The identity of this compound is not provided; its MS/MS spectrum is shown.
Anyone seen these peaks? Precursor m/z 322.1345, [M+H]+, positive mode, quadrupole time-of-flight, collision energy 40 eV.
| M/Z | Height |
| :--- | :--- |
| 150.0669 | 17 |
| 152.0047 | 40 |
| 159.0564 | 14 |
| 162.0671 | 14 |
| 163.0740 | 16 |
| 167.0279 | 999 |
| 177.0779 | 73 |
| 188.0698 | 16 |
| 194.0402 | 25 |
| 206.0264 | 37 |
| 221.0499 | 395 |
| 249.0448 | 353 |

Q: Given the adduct [M+H]+, what is the neutral mass? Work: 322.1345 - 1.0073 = 321.1272 Da.
Mass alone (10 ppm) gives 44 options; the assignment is C14H19N5O2S, error +4.0 ppm, RDBE 8.
Annotated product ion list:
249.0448 C10H9N4O2S+, loss of C4H11N
221.0499 C9H9N4OS+, loss of C5H11NO
177.0779 C8H9N4O+, loss of C6H11NOS
Answer: C14H19N5O2S, COc1ccc(-n2cnnc2SCC(=O)N(C)C(C)C)cn1
